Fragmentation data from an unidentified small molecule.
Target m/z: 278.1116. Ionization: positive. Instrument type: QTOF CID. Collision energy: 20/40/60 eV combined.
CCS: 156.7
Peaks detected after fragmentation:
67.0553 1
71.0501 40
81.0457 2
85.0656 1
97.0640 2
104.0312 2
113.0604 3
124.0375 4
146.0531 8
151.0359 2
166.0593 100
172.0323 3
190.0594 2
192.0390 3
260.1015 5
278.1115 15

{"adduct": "[M+H]+", "precursor_ion": "C11H15F3N3O2+", "neutral_losses": "H2O (water) to 260.1015", "formula": "C11H14F3N3O2", "groups": "amide, pyrazole, trifluoromethyl", "smiles": "Cn1nc(NC(=O)CC2CCCO2)cc1C(F)(F)F"}
